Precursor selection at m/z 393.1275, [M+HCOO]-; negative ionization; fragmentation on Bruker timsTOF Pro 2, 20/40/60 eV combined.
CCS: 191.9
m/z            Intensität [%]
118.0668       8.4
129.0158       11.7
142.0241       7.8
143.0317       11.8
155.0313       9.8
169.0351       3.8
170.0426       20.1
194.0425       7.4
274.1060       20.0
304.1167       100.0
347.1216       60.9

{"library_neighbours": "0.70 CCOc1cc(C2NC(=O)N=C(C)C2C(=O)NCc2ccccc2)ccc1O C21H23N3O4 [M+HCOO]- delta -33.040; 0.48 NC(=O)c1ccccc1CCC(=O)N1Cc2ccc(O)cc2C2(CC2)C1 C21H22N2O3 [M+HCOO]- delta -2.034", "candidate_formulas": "C18H18F2N2O3 (+2.1 ppm), C14H25N2O4PS (+5.8 ppm), C13H21FN4O4S (+7.3 ppm); 84 CHNOPSFCl formulas within 10 ppm", "formula": "C18H18F2N2O3", "fragments": "347.1216 C18H17F2N2O3-; 304.1167 C17H16F2NO2-; 170.0426 C8H6F2NO-; 143.0317 C7H5F2O-; 129.0158 C6H3F2O-", "smiles": "c12c(F)cc(F)cc1OCC2NC(=O)NC(CO)Cc1ccccc1"}
